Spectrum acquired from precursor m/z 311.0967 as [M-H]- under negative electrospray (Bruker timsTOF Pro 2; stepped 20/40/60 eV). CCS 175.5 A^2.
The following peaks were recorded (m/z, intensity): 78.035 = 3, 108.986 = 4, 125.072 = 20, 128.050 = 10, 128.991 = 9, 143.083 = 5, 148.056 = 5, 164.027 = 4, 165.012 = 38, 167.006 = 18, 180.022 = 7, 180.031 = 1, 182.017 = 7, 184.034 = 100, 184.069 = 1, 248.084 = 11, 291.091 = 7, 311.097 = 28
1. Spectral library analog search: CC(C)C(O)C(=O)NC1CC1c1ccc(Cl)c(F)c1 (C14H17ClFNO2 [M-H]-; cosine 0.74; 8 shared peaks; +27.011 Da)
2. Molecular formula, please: C15H18ClFN2O2
3. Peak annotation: 248.084 C14H15ClNO-, 184.034 C9H8ClFN-, 125.072 C6H9N2O-
4. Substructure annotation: urea; benzene ring; aryl fluoride; aryl chloride
5. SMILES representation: c1cc(Cl)c(F)cc1C1CC1NC(=O)NC1CCOCC1
